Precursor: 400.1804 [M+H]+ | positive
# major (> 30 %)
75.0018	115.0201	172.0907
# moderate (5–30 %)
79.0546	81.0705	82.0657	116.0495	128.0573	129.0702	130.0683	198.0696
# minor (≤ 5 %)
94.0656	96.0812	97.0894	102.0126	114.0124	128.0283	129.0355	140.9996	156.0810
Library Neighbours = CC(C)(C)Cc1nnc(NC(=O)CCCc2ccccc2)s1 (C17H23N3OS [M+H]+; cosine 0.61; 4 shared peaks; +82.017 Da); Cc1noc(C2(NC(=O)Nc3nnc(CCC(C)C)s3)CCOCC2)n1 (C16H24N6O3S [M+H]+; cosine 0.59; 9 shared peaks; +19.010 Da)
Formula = C20H25N5O2S
Smiles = CC(C)CCc1nnc(NC(=O)NC2(c3ccc(C#N)cc3)CCOCC2)s1
Instrument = Bruker timsTOF Pro 2
Collision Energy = 60 eV
Ccs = 207.0
